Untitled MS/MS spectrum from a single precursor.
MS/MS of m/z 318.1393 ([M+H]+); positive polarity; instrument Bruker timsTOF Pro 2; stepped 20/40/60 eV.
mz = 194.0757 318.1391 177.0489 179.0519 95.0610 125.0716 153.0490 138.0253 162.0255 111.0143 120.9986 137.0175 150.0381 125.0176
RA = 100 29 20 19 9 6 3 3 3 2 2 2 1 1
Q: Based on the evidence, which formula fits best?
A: C15H19N5OS
Q: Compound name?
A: 2-({6-ethyl-2-methylthieno[2,3-d]pyrimidin-4-yl}amino)-2-(1-methyl-1H-pyrazol-5-yl)ethan-1-ol
Q: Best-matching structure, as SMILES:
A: CCc1cc2c(NC(CO)c3ccnn3C)nc(C)nc2s1
